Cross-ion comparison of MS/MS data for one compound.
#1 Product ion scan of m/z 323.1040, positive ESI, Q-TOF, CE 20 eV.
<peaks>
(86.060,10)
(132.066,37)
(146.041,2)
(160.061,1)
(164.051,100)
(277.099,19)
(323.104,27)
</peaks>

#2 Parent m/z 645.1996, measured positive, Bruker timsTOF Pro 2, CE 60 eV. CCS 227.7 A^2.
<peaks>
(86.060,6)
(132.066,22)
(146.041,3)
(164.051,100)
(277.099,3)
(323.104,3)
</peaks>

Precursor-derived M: 322.0967 from 323.1040 as [M+H]+; 322.0962 from 645.1996 as [2M+H]+.
1. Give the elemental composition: C15H15FN2O5
2. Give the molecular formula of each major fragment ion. from the [2M+H]+ precursor, 323.104 C15H16FN2O5+; 277.099 C14H14FN2O3+; 164.051 C9H7FNO+; 132.066 C5H10NO3+; 86.060 C4H8NO+
3. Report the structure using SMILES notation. O=C1CC(C(=O)N2CCOC(C(=O)O)C2)c2ccc(F)cc2N1
